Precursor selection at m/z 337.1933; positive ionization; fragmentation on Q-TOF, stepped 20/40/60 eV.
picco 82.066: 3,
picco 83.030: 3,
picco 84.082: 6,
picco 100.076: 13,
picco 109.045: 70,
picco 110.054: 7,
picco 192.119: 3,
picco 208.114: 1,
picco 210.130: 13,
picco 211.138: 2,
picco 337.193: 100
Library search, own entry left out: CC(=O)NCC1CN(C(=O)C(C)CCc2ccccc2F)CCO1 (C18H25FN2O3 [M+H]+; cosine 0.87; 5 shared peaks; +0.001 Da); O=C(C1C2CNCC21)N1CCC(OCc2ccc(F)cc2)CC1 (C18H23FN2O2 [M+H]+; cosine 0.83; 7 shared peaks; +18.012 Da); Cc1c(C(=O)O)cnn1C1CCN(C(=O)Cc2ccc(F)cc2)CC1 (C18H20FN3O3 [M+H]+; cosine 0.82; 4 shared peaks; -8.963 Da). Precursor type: [M+H]+. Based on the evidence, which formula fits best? C18H25FN2O3. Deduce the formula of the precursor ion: C18H26FN2O3+. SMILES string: O=C(N1CCC(OCc2ccc(F)cc2)CC1)C1(O)CCCNC1.
